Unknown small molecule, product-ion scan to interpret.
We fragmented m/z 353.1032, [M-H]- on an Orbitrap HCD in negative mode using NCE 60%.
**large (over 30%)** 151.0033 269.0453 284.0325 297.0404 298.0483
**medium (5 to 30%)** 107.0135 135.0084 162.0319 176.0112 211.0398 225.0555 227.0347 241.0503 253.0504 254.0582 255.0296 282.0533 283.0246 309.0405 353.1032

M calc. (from [M-H]-): 353.1032 + 1.0073 = 354.1105 Da
Even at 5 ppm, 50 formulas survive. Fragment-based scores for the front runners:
C20H18O6 +0.4 ppm, 100%
C18H20F2O3S +1.0 ppm, 100%
C13H18N6O4S -1.5 ppm, 93%
Result: C20H18O6 (+0.4 ppm, RDBE 12). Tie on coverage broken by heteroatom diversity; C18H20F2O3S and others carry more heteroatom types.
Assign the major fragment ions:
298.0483 C16H10O6-, loss of C4H7
297.0404 C16H9O6-, loss of butene (C4H8)
284.0325 C15H8O6-, loss of C5H9
269.0453 C15H9O5-, loss of C5H8O
255.0296 C14H7O5-, loss of C6H10O
241.0503 C14H9O4-, loss of C6H8O2
151.0033 C7H3O4-, loss of C13H14O2; flavonoid A-ring RDA ion (1,3A-)
Substructures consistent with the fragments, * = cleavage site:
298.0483 *Cc1cc(-c2coc3cc(O)cc(O)c3c2=O)cc(O)c1O
297.0404 *Cc1cc(-c2coc3cc(O)cc(O)c3c2=O)cc(O)c1O
284.0325 *c1cc(-c2coc3cc(O)cc(O)c3c2=O)cc(O)c1O
Identified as Glycyrrhisoflavone (C20H18O6); SMILES: c1c(O)cc(O)c2c(=O)c(-c3cc(O)c(O)c(CC=C(C)C)c3)coc12
Natural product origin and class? Shikimates and Phenylpropanoids > Isoflavonoids
